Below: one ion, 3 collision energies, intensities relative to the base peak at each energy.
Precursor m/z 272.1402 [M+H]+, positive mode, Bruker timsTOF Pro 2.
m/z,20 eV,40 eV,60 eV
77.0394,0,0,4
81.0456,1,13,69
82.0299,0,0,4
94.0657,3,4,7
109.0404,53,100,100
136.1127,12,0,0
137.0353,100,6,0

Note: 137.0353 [C6H5N2O2+] is the top peak at low CE, replaced by 109.0404 [C5H5N2O+] once the energy is high.
1. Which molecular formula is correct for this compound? C15H17N3O2
2. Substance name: 2-(6-oxo-1,6-dihydropyridazin-1-yl)-N-phenyl-N-(propan-2-yl)acetamide
3. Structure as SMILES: c1cccc(N(C(=O)Cn2ncccc2=O)C(C)C)c1
